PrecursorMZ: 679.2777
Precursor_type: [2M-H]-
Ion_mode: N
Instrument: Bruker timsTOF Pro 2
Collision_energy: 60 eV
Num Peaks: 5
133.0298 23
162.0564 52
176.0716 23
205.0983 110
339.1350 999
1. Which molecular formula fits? C19H20N2O4
2. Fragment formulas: 339.1350 C19H19N2O4-, 205.0983 C11H13N2O2-, 162.0564 C9H8NO2-
3. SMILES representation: O=C(c1cccc(O)c1)N1CCN(C(=O)C2CC2c2ccco2)CC1
4. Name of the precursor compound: 3-{4-[2-(furan-2-yl)cyclopropanecarbonyl]piperazine-1-carbonyl}phenol
